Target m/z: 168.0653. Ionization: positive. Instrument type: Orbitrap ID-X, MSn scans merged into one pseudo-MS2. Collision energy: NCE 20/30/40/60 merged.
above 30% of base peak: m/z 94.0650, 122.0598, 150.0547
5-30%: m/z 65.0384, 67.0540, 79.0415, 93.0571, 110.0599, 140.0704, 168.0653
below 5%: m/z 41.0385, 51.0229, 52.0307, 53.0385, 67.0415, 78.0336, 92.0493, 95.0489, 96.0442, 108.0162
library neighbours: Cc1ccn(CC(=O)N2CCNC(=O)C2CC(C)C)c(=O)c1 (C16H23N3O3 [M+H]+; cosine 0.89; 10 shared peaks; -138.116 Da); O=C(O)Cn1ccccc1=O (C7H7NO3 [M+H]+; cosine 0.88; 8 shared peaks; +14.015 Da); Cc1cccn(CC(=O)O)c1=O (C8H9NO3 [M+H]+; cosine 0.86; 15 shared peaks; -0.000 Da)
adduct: [M+H]+
formula: C8H9NO3
rdbe: 5
smiles: Cc1ccn(CC(=O)O)c(=O)c1
